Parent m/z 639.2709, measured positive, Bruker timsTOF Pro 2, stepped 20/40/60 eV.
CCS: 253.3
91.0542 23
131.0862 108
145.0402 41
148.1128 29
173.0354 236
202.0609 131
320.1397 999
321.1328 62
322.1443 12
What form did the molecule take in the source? [2M+H]+
Exact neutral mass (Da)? 319.1321
Molecular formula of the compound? C19H17N3O2
Structural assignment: C(=O)(c1n[nH]c(=O)c2ccccc12)N1CCC(c2ccccc2)C1
